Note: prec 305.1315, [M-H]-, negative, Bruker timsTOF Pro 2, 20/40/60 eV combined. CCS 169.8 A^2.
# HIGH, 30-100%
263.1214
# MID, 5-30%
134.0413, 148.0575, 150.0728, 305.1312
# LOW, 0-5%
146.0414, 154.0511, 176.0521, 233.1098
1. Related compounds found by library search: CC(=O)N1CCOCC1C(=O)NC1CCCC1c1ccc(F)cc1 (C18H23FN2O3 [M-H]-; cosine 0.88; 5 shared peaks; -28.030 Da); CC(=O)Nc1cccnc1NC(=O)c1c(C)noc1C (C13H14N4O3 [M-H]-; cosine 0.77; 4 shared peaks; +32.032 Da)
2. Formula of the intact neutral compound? C16H19FN2O3
3. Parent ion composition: C16H18FN2O3-
4. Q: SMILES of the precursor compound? C1CN(C(C)=O)C(C(=O)Nc2ccc(C3CC3)c(F)c2)CO1
